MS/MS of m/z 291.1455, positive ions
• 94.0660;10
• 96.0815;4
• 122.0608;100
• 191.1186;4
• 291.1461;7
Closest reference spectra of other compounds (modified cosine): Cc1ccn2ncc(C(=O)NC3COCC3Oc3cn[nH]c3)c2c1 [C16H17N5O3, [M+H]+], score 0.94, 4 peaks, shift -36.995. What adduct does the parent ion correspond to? [M+H]+. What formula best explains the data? C14H18N4O3. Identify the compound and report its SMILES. Cc1cc(C)c(C(=O)NC2COCC2Oc2cn[nH]c2)[nH]1. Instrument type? Bruker timsTOF Pro 2. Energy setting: 20/40/60 eV combined. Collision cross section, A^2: 162.8.
